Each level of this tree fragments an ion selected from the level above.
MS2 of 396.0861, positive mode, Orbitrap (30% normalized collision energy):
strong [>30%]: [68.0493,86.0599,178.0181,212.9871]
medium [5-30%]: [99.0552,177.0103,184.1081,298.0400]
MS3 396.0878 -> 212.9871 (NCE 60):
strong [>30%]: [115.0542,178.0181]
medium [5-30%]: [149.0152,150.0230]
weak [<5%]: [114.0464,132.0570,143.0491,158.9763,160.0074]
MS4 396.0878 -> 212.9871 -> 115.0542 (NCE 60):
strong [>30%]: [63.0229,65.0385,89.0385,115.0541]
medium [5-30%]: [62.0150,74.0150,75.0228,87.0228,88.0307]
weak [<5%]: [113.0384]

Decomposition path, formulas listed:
C18H20Cl2N3O3+ -(C8H13N3O2)-> C10H7Cl2O+ -(CCl2O)-> C9H7+
{"adduct": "[M+H]+", "formula": "C18H19Cl2N3O3", "smiles": "CCc1nnc(C2CC(O)CN2C(=O)C2CC2c2ccc(Cl)cc2Cl)o1"}
